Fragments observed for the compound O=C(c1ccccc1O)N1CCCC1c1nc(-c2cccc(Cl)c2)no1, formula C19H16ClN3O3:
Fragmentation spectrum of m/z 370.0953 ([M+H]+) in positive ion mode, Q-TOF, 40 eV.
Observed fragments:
ABUNDANT (>30%) at m/z 121.0288 / 70.0652.
LESS ABUNDANT (5-30%) at m/z 93.0336.
Collision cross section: 186.6
